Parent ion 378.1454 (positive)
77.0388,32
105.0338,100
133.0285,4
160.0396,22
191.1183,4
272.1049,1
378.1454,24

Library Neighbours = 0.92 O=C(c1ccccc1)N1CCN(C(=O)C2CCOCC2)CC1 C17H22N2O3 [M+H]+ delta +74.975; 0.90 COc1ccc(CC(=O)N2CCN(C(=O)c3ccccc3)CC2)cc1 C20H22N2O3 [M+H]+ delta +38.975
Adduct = [M+H]+
Candidate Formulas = C21H19N3O4 (+1.5 ppm), C13H29ClFN3O2S2 (+2.0 ppm), C19H18F3N3O2 (+8.0 ppm), C13H26F2NO7P (-8.9 ppm); 107 CHNOPSFCl formulas within 10 ppm
Formula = C21H19N3O4
Fragments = 191.1183 C11H15N2O+, 160.0396 C9H6NO2+, 133.0285 C8H5O2+, 105.0338 C7H5O+, 77.0388 C6H5+
Diagnostic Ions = 105.0338 = benzoyl; 77.0388 = phenyl
Smiles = c1ccc2c(c1)C(=O)N(CC(=O)N1CCN(C(=O)c3ccccc3)CC1)C2=O
Instrument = Bruker timsTOF Pro 2
Collision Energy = stepped 20/40/60 eV
Ccs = 187.4
